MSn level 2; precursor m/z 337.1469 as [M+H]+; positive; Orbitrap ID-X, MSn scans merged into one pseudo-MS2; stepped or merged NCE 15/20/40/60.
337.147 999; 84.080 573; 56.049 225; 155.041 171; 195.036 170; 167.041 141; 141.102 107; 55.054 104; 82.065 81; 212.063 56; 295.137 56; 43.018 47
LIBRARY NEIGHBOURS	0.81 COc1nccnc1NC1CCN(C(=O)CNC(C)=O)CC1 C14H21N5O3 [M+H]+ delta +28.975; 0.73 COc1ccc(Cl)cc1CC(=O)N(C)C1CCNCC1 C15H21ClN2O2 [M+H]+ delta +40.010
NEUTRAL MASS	336.1398
CANDIDATE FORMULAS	C16H18F2N4O2 (-0.5 ppm), C8H20ClF3N8O (-1.3 ppm), C13H22ClF5N2 (+1.4 ppm), C11H19ClF2N8 (+2.1 ppm), C9H18F2N10S (-2.5 ppm); 30 CHNOPSFCl formulas within 5 ppm
FORMULA	C16H18F2N4O2
GROUPS	amide, benzene ring, piperidine, imidazole, aryl fluoride
SMILES	CC(=O)N1CCC(NC(=O)Cn2cnc3cc(F)c(F)cc32)CC1
